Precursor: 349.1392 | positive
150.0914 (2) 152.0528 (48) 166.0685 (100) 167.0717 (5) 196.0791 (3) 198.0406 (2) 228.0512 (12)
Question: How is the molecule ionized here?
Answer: [M+H]+
Question: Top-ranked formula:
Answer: C18H24N2OS2
Question: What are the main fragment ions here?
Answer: 228.0512 C10H14NOS2+, 166.0685 C9H12NS+, 152.0528 C8H10NS+
Question: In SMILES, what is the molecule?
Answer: CN(C)c1ccc(SCOCSc2ccc(N(C)C)cc2)cc1
Question: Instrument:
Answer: Orbitrap ID-X
Question: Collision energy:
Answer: NCE 15
